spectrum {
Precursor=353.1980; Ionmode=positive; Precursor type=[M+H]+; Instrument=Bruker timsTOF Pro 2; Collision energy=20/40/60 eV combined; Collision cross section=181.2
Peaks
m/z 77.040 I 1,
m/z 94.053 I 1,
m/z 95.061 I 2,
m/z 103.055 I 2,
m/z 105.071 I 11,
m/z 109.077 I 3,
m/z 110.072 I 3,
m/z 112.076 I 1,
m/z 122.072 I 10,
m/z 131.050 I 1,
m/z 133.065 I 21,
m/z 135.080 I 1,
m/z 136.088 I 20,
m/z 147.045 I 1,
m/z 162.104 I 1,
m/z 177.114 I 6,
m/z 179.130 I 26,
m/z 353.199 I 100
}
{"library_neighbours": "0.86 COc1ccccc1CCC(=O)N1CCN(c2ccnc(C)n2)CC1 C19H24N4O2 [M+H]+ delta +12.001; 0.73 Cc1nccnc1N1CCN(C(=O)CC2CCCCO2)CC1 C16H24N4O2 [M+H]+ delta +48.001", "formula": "C20H24N4O2", "fragments": "179.130 C9H15N4+, 177.114 C9H13N4+, 136.088 C7H10N3+, 133.065 C9H9O+, 122.072 C6H8N3+, 105.071 C8H9+", "smiles": "Cc1nccc(N2CCN(C(=O)CC3CCOc4ccccc43)CC2)n1"}
